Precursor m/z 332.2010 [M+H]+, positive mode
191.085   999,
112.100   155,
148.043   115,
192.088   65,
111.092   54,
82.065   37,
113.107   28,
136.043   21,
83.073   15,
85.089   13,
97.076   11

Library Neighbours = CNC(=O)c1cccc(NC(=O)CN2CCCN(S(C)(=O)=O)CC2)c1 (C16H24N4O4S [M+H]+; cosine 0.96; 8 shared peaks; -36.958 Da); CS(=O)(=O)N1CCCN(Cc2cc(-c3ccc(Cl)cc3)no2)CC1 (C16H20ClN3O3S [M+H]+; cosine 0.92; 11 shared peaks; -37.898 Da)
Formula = C15H29N3O3S
Fragments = 148.043 C5H10NO2S+, 112.100 C6H12N2+, 111.092 C6H11N2+
Smiles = CC1CCCCC1NC(=O)CN1CCCN(S(C)(=O)=O)CC1
Name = 2-(4-methanesulfonyl-1,4-diazepan-1-yl)-N-(2-methylcyclohexyl)acetamide
Instrument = Bruker timsTOF Pro 2
Collision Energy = 40 eV
Ccs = 184.0
